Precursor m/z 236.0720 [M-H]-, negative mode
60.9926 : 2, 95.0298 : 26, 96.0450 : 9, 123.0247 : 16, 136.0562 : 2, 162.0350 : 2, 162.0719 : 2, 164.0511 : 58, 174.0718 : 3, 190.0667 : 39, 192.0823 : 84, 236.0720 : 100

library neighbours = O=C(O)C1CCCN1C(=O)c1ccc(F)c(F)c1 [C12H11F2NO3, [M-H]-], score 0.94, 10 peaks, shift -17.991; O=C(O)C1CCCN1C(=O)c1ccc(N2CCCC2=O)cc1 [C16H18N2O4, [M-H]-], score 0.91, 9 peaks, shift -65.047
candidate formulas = C10H14F3NS (-2.7 ppm), C12H12FNO3 (-3.6 ppm), C7H15N3O4S (+4.0 ppm); 10 CHNOPSFCl formulas within 5 ppm
formula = C12H12FNO3
fragments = 192.0823 C11H11FNO-; 190.0667 C11H9FNO-; 123.0247 C7H4FO-; 96.0450 C5H6NO-; 95.0298 C6H4F-
smiles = O=C(O)C1CCCN1C(=O)c1ccc(F)cc1
instrument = Orbitrap ID-X
collision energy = 20% (normalized)
